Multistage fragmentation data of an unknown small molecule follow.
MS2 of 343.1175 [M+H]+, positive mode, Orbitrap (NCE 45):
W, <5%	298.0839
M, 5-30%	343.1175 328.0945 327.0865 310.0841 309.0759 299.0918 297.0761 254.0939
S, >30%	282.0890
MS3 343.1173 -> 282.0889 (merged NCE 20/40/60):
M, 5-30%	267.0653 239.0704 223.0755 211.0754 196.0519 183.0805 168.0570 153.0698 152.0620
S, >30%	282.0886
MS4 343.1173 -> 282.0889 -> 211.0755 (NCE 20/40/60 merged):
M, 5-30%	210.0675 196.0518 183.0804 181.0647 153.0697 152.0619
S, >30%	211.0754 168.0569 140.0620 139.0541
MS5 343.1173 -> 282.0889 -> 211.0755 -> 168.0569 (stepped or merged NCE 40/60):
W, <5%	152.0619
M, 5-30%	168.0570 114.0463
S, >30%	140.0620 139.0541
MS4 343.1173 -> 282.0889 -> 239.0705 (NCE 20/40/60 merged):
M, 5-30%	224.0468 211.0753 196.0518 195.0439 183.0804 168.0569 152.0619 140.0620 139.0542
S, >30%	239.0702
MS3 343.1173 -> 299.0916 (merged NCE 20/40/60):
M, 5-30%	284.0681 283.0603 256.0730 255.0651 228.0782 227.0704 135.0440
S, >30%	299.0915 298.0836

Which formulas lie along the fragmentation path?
C19H19O6+ -(C2H5O2)-> C17H14O4+ -(C2H3O)-> C15H11O3+
C19H19O6+ -(C2H4O)-> C17H15O5+
What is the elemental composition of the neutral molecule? C19H18O6
Biosynthetic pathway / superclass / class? Shikimates and Phenylpropanoids; Flavonoids; Flavonols
Top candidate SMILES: COc1ccc(-c2oc3cc(OC)cc(OC)c3c(=O)c2OC)cc1
Chemical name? Tetramethylkaempferol
